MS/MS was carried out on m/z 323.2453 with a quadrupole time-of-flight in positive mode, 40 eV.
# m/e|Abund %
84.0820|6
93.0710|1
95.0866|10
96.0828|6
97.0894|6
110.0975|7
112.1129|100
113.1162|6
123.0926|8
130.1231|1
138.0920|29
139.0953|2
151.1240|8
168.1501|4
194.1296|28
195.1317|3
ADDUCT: [M+H]+
FORMULA: C17H30N4O2
GROUPS: alcohol, urea, pyrrolidine, pyrazole
SMILES: Cc1nn(C)c(C)c1CCCNC(=O)N1CCCC1C(C)(C)O
